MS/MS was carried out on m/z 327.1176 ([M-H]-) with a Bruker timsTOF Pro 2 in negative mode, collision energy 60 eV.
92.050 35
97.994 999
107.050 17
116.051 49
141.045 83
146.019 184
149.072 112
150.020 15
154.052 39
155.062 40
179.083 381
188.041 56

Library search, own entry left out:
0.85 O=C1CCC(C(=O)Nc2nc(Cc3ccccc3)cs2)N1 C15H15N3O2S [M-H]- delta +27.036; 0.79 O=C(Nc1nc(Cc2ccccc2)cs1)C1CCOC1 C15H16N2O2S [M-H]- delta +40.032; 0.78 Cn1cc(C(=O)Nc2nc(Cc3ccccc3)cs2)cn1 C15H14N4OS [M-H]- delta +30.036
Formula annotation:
C18H20N2O2S
What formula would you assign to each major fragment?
188.041 C10H8N2S-; 97.994 C3H2N2S-; 92.050 C6H6N-
Write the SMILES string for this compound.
O=C(Nc1nc(Cc2ccccc2)cs1)C1CC12CCOCC2
